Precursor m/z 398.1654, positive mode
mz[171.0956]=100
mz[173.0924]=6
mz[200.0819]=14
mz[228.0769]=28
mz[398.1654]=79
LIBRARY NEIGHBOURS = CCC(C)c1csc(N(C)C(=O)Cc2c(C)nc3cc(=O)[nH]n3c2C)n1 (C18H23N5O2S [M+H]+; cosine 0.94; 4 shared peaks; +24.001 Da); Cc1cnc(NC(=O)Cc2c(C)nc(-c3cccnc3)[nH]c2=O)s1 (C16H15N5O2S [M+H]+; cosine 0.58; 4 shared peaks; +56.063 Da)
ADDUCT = [M+H]+
FORMULA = C20H23N5O2S
GROUPS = amide; pyridine; thiazole; pyrimidine
SMILES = CCCc1nc(NC(=O)Cc2c(C)nc(-c3cccnc3)[nH]c2=O)sc1CC
INSTRUMENT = Bruker timsTOF Pro 2
COLLISION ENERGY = 20 eV
CCS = 203.2
